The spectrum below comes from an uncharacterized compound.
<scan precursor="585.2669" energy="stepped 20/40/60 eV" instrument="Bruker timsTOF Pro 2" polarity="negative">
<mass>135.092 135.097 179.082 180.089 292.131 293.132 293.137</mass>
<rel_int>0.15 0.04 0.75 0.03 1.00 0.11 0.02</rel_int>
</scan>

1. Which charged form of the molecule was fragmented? [2M-H]-
2. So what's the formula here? C14H19N3O4
3. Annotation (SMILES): O=C(O)C1COCCN1C(=O)c1ccn(C2CCCC2)n1
4. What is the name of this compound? 4-(1-cyclopentyl-1H-pyrazole-3-carbonyl)morpholine-3-carboxylic acid
